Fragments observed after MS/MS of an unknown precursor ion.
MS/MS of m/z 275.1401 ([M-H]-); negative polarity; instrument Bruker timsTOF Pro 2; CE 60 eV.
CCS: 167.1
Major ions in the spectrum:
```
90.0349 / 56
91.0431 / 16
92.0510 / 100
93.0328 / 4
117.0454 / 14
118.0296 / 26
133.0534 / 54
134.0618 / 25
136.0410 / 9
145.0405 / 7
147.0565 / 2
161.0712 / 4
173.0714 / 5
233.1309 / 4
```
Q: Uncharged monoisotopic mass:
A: 276.1474
Q: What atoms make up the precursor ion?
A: C15H19N2O3-
Q: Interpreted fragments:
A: 133.0534 C8H7NO-, 92.0510 C6H6N-, 90.0349 C6H4N-
Q: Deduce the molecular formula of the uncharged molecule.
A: C15H20N2O3
Q: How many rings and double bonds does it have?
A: 7
Q: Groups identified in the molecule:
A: amide; benzene ring; morpholine
Q: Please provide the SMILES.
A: CC(=O)Nc1cccc(C(=O)N2CCOCC2(C)C)c1
